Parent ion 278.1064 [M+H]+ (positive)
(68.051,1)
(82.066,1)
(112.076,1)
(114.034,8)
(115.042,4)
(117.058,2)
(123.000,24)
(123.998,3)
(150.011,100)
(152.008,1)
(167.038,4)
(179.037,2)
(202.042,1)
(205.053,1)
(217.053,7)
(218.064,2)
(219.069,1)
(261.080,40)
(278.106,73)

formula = C14H16ClN3O
fragments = 261.080 C14H14ClN2O+; 150.011 C8H5ClN+; 123.000 C7H4Cl+
smiles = N#Cc1cc(Cl)ccc1CN1CCC(CC(N)=O)C1
name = 2-{1-[(4-chloro-2-cyanophenyl)methyl]pyrrolidin-3-yl}acetamide
instrument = Bruker timsTOF Pro 2
collision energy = stepped 20/40/60 eV
ccs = 163.9
